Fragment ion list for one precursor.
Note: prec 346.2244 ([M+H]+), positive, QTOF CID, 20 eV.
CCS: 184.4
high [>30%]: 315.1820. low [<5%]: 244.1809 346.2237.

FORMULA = C18H27N5O2
GROUPS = amide, imide, aniline nitrogen, urea, benzene ring, pyrrolidine
SMILES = C(=O)(NC)NC(=O)CNc1c(N2CCCC2)cccc1N1CCCC1
